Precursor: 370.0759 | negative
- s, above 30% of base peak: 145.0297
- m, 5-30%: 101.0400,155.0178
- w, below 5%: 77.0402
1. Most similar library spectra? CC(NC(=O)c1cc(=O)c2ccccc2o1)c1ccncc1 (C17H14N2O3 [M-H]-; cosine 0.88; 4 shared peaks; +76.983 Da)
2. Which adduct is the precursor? [M-H]-
3. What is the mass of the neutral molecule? 371.0827
4. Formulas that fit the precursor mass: C19H17NO5S (+1.2 ppm), C22H14ClN3O (+1.7 ppm), C9H22Cl2F2N5O2P (-6.6 ppm), C19H18ClN3OS (-7.4 ppm); 127 CHNOPSFCl formulas within 10 ppm
5. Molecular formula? C19H17NO5S
6. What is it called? N-[1-(4-methanesulfonylphenyl)ethyl]-4-oxo-4H-chromene-2-carboxamide
7. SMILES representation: CC(NC(=O)c1cc(=O)c2ccccc2o1)c1ccc(S(C)(=O)=O)cc1
8. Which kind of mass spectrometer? Bruker timsTOF Pro 2
9. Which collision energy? 40 eV
10. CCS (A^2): 194.5
